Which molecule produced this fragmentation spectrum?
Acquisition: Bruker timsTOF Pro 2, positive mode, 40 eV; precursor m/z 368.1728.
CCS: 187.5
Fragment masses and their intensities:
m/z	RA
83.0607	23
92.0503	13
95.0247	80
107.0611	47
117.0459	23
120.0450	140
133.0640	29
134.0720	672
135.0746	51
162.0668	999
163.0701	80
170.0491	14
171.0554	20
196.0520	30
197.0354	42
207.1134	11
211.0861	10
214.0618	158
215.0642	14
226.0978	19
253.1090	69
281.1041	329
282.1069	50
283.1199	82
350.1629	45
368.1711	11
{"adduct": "[M+H]+", "neutral_mass": "367.1644", "precursor_ion": "C19H22N5O3+", "fragments": "350.1629 C19H20N5O2+, 283.1199 C15H15N4O2+, 281.1041 C15H13N4O2+, 253.1090 C14H13N4O+, 162.0668 C8H8N3O+, 134.0720 C7H8N3+, 120.0450 C7H6NO+, 107.0611 C6H7N2+", "neutral_losses": "H2O (water) to 350.1629; C4H9NO (morpholine) to 281.1041", "formula": "C19H21N5O3", "rdbe": "12", "groups": "amide; aniline nitrogen; benzene ring; morpholine; pyrimidine", "smiles": "Nc1nc(C2CC2)ncc1C(=O)Nc1cccc(C(=O)N2CCOCC2)c1", "name": "4-amino-2-cyclopropyl-N-[3-(morpholine-4-carbonyl)phenyl]pyrimidine-5-carboxamide"}
